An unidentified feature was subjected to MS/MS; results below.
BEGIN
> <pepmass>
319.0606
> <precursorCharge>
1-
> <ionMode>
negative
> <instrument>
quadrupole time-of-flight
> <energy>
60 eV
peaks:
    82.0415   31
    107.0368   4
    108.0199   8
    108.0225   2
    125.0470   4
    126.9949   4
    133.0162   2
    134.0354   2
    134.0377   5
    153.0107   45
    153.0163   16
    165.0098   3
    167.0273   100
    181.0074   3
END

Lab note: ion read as [M-H]-, so M = 319.0606 + 1.0073 = 320.0679 Da.
91 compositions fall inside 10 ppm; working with C14H13ClN4O3 (+0.8 ppm; RDBE 10).
Annotated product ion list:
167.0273 C9H8ClO-, loss of C5H4N4O2
153.0107 C8H6ClO-, loss of C6H6N4O2
126.9949 C6H4ClO-, loss of C8H8N4O2
125.0470 C4H5N4O-, loss of C10H7ClO2
108.0199 C4H2N3O-, loss of C10H10ClNO2
107.0368 C4H3N4-, loss of C10H9ClO3
82.0415 C3H4N3-, loss of C11H8ClNO3
Fragment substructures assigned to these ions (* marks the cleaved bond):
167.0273 *C1COc2ccc(Cl)cc2C1
153.0107 *COc1ccc(Cl)cc1C*
126.9949 *Oc1ccc(Cl)cc1*
125.0470 *Nc1cn[nH]c1C(N)=O
The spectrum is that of 4-(6-chloro-3,4-dihydro-2H-1-benzopyran-3-amido)-1H-pyrazole-5-carboxamide, C14H13ClN4O3, SMILES NC(=O)c1[nH]ncc1NC(=O)C1COc2ccc(Cl)cc2C1.
